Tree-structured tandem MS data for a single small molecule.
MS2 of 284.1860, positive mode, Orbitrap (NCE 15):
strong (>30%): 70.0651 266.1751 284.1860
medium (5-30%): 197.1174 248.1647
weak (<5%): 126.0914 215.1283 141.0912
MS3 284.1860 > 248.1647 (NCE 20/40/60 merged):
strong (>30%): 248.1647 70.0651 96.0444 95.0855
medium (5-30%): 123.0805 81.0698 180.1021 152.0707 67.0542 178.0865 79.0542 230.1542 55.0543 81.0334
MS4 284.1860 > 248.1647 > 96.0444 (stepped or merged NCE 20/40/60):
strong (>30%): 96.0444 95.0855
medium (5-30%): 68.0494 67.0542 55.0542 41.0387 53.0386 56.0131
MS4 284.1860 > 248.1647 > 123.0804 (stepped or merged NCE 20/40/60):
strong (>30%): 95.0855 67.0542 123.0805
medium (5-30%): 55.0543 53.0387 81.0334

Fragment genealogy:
C15H26NO4+ -(H4O2)-> C15H22NO2+ -(C10H16O)-> C5H6NO+
C15H26NO4+ -(H4O2)-> C15H22NO2+ -(C7H11NO)-> C8H11O+
adduct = [M+H]+
formula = C15H25NO4
smiles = CC(C(=O)CCCCC(O)C(C)O)C(=O)N1C=CCC1
